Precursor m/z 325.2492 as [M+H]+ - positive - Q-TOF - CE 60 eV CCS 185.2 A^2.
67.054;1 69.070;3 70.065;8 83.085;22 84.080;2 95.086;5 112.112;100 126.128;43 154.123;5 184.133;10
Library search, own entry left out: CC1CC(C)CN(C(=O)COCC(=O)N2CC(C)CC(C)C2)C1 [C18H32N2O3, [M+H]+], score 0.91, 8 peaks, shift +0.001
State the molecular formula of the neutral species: C18H32N2O3
Please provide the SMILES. CC1CCCN(C(=O)COCC(=O)N2CCCC(C)CC2)CC1
